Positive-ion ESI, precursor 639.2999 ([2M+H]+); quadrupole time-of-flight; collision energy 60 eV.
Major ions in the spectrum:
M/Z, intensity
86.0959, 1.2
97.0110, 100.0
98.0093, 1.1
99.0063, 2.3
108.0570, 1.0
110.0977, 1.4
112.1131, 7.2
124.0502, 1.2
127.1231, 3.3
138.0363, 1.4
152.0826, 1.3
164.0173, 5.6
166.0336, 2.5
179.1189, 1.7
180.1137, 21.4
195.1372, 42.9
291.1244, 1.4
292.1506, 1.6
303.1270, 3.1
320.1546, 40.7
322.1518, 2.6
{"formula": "C15H21N5OS", "smiles": "CC(N)C1CCCN(C(=O)c2cn(Cc3cccs3)nn2)C1", "name": "1-(1-{1-[(thiophen-2-yl)methyl]-1H-1,2,3-triazole-4-carbonyl}piperidin-3-yl)ethan-1-amine"}
